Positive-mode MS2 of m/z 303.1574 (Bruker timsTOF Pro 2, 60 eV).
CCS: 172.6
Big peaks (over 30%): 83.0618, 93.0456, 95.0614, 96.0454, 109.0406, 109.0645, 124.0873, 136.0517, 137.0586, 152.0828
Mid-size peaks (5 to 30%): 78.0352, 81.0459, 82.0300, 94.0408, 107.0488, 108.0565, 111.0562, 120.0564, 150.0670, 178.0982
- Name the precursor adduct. [M+H]+
- So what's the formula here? C14H18N6O2
- Structural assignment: COc1ccnc(N2CCN(c3nccc(OC)n3)CC2)n1
- Compound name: 4-methoxy-2-[4-(4-methoxypyrimidin-2-yl)piperazin-1-yl]pyrimidine
